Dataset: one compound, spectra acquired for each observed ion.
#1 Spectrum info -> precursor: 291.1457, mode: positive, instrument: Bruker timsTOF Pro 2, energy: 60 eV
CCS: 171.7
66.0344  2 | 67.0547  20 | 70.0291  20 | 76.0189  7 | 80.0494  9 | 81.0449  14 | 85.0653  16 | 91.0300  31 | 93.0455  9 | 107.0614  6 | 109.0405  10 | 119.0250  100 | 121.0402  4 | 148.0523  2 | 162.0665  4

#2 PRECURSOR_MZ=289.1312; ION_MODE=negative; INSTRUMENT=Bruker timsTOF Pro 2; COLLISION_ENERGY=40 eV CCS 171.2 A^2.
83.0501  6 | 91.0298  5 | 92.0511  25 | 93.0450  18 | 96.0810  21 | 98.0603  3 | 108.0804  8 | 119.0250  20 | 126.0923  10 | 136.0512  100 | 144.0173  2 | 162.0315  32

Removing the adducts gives 290.1384 from 291.1457 as [M+H]+, 290.1385 from 289.1312 as [M-H]-.
Which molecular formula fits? C14H18N4O3
Fragmentation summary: from the [M+H]+ precursor, 119.0250 C6H3N2O+; 91.0300 C5H3N2+; 85.0653 C5H9O+; 70.0291 C3H4NO+; 67.0547 C5H7+
Annotation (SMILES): c1nc(C(N)=O)ccc1NC(=O)N1CCOCC2(CC2)C1
What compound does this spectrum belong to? N-(6-carbamoylpyridin-3-yl)-5-oxa-8-azaspiro[2.6]nonane-8-carboxamide
